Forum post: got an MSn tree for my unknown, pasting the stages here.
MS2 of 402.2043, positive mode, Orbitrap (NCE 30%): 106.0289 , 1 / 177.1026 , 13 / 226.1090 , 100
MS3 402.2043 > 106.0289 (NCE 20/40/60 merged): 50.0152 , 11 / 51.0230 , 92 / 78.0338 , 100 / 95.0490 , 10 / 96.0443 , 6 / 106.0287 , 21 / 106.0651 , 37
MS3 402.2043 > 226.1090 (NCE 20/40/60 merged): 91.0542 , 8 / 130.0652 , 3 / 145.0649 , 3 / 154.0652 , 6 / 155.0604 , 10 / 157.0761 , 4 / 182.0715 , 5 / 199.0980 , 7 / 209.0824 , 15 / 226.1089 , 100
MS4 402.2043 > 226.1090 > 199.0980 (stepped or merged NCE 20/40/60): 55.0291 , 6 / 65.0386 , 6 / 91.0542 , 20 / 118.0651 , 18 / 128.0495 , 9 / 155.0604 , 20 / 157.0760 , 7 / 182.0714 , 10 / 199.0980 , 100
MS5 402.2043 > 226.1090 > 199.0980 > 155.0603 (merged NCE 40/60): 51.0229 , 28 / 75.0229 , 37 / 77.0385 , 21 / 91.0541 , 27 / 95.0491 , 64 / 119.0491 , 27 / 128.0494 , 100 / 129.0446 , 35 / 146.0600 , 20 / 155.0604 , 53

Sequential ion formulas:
C22H24N7O+ -(C16H20N6)-> C6H4NO+
C22H24N7O+ -(C10H12N2O)-> C12H12N5+ -(CHN)-> C11H11N4+ -(CH4N2)-> C10H7N2+
Ion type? [M+H]+
Elemental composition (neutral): C22H23N7O
Candidate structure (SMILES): Cc1ccc(-c2nn(C(C)(C)CNC(=O)c3ccncc3)c3ncnc(N)c23)cc1
